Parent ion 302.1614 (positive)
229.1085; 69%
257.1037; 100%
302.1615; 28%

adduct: [M+H]+
neutral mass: 301.1539
formula: C15H19N5O2
fragments: 257.1037 C13H13N4O2+; 229.1085 C12H13N4O+
groups: amide; pyridine; pyrimidine
smiles: CCNC(=O)CNc1ccc(-c2nc(C)c(C)c(=O)[nH]2)cn1
instrument: Bruker timsTOF Pro 2
collision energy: 20 eV
ccs: 177.4
